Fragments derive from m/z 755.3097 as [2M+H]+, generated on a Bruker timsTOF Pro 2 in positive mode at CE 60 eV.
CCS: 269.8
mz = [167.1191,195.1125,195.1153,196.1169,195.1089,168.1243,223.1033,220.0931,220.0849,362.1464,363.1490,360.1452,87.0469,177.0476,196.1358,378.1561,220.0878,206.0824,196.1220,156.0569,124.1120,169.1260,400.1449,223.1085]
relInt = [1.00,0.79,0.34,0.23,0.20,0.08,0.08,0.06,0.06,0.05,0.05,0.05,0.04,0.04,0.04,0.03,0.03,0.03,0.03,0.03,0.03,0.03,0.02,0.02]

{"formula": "C19H24ClN3O3", "fragments": "206.0824 C11H12NO3+, 195.1125 C10H15N2O2+, 167.1191 C9H15N2O+, 156.0569 C8H11ClN+, 124.1120 C8H14N+", "rdbe": "9", "smiles": "Cc1cc(C)c(NC(=O)CN2C(=O)NC3(CCC(C)CC3)C2=O)c(Cl)c1"}
